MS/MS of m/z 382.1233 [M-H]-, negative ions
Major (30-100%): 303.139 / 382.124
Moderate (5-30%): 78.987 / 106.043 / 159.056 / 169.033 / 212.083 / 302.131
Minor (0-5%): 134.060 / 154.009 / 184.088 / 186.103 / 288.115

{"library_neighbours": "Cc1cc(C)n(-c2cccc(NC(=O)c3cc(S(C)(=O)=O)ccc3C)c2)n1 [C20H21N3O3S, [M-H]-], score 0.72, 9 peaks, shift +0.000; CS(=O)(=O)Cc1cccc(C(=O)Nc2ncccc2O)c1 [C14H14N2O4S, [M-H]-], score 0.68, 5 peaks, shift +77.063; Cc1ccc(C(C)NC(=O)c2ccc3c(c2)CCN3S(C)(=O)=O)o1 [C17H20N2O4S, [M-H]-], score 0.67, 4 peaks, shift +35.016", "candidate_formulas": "C20H21N3O3S (+0.6 ppm), C11H21F4N3O7 (-2.6 ppm), C12H25F3NO7P (-3.9 ppm), C22H19F2NO3 (-7.1 ppm); 114 CHNOPSFCl formulas within 10 ppm", "formula": "C20H21N3O3S", "fragments": "303.139 C19H17N3O-; 302.131 C19H16N3O-; 169.033 C8H9O2S-; 106.043 C5H4N3-; 78.987 CH3O2S-", "smiles": "Cc1ccccc1-c1cc(NC(=O)c2ccc(C)c(S(C)(=O)=O)c2)n(C)n1", "name": "3-methanesulfonyl-4-methyl-N-[1-methyl-3-(2-methylphenyl)-1H-pyrazol-5-yl]benzamide", "instrument": "Bruker timsTOF Pro 2", "collision_energy": "40 eV", "ccs": "201.6"}
